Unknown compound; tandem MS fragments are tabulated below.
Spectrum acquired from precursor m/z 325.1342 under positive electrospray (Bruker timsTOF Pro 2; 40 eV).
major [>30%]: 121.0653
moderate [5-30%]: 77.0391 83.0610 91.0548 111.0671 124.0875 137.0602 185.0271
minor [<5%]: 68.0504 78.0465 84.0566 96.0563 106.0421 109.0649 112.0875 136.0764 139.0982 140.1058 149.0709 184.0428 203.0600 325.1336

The [M+H]+ assignment implies a neutral mass of 325.1342 - 1.0073 = 324.1269 Da.
Of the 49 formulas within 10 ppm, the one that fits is C14H20N4O3S (+4.0 ppm, RDBE 7).
Peak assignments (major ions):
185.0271 C8H9O3S+, loss of C6H12N4
139.0982 C6H11N4+, loss of C8H10O3S
124.0875 C6H10N3+, loss of C8H11NO3S
121.0653 C8H9O+, loss of C6H12N4O2S
111.0671 C4H7N4+, loss of C10H14O3S
96.0563 C4H6N3+, loss of C10H15NO3S
91.0548 C7H7+, loss of C7H14N4O3S
84.0566 C3H6N3+, loss of C11H15NO3S
77.0391 C6H5+, loss of C8H16N4O3S; phenyl
Pretty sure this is CCn1nnc(C)c1CNS(=O)(=O)c1ccc(OC)cc1C - formula checks out as C14H20N4O3S.
